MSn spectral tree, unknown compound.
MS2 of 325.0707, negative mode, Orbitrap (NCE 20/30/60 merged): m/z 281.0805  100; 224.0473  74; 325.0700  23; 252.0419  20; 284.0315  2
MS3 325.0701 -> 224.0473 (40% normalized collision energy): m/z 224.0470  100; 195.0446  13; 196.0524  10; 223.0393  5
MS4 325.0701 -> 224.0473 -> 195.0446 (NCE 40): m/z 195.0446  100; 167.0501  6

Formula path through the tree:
C18H13O6- -(C4H5O3)-> C14H8O3- -(CHO)-> C13H7O2-
1. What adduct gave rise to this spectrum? [M-H]-
2. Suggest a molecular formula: C18H14O6
3. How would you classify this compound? Anthracenecarboxylic acids and derivatives
4. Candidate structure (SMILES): CCCc1c(C(=O)O)cc2c(c1O)C(=O)c1c(O)cccc1C2=O
